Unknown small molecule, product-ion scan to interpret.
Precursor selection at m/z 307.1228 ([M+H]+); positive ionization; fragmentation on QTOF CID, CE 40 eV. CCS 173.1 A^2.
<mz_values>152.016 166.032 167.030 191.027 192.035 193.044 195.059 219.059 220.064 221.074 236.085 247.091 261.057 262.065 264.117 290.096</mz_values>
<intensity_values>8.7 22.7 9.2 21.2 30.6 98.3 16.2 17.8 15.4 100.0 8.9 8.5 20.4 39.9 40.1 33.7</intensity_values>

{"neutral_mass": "306.1150", "precursor_ion": "C14H19N4O2S+", "fragments": "264.117 C13H18N3OS+, 221.074 C11H13N2OS+, 193.044 C9H9N2OS+", "neutral_losses": "CHNO (isocyanic acid) to 264.117", "formula": "C14H18N4O2S", "rdbe": "8", "groups": "aniline nitrogen; urea; benzene ring; piperazine; thiazole", "smiles": "CCOc1ccc2nc(N3CCN(C(N)=O)CC3)sc2c1"}
